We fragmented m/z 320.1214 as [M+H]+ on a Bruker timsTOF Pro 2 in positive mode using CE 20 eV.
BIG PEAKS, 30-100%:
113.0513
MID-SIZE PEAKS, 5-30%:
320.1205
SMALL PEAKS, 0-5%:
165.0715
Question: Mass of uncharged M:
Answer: 319.1132
Question: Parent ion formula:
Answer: C16H16F2N3O2+
Question: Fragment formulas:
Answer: 113.0513 C5H6FN2+
Question: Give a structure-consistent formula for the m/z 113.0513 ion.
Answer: C5H6FN2+
Question: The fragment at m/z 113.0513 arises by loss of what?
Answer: C11H10FNO2
Question: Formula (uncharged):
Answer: C16H15F2N3O2
Question: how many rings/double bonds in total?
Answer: 10
Question: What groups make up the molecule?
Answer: urea; benzene ring; pyridine; aryl fluoride
Question: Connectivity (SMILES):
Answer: O=C(Nc1ccncc1F)NC1CCCOc2cc(F)ccc21
Question: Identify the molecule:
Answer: 3-(8-fluoro-2,3,4,5-tetrahydro-1-benzoxepin-5-yl)-1-(3-fluoropyridin-4-yl)urea
